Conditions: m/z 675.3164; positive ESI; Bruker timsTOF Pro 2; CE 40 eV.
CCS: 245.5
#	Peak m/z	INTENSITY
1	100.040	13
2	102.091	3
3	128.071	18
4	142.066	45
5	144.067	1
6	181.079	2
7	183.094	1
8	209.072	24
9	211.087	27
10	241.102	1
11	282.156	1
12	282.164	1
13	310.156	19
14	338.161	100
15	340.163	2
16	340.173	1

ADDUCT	[2M+H]+
FORMULA	C18H19N5O2
FRAGMENTS	338.161 C18H20N5O2+; 142.066 C10H8N+; 128.071 C6H10NO2+
SMILES	COC1CCN(C(=O)c2cn(Cc3ccc4ncccc4c3)nn2)C1
